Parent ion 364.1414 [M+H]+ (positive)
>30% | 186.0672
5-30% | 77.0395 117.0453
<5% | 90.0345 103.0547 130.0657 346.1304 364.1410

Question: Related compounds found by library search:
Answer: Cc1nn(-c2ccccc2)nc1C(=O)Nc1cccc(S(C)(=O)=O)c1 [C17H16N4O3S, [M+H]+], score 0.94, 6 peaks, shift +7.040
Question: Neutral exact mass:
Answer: 363.1331
Question: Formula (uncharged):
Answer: C19H17N5O3
Question: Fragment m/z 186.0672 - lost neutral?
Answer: C9H10N2O2
Question: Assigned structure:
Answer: Cc1nn(-c2ccccc2)nc1C(=O)Nc1ccc2c(c1)NC(=O)C(C)O2
Question: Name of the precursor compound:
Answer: 5-methyl-N-(2-methyl-3-oxo-3,4-dihydro-2H-1,4-benzoxazin-6-yl)-2-phenyl-2H-1,2,3-triazole-4-carboxamide
Question: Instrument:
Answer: Bruker timsTOF Pro 2
Question: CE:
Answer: stepped 20/40/60 eV
